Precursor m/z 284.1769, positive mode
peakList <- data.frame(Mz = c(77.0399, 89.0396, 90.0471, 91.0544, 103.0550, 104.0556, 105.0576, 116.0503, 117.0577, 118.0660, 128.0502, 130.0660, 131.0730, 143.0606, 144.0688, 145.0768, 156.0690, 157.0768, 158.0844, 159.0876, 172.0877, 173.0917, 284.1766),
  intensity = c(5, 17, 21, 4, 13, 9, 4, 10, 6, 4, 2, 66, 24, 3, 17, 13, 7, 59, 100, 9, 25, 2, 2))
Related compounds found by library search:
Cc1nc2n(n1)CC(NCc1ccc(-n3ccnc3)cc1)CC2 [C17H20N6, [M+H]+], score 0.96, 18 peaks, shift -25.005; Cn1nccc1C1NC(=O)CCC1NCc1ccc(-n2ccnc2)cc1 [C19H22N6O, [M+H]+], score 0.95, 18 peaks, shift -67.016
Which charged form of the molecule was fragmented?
[M+H]+
Candidate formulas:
C15H26NO2P (-1.7 ppm), C16H26ClNO (-2.4 ppm), C17H21N3O (+4.1 ppm), C7H19F2N9O (+5.5 ppm), C12H27FNO3P (-5.8 ppm); 14 CHNOPSFCl formulas within 10 ppm
Formula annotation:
C17H21N3O
Main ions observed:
172.0877 C10H10N3+; 158.0844 C10H10N2+; 157.0768 C10H9N2+; 145.0768 C9H9N2+; 144.0688 C9H8N2+; 130.0660 C9H8N+; 90.0471 C7H6+; 89.0396 C7H5+
Substructures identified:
amide; benzene ring; imidazole
Proposed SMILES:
C1CCCCC1C(=O)NCc1ccc(-n2ccnc2)cc1
Instrument:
Bruker timsTOF Pro 2
Which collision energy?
60 eV
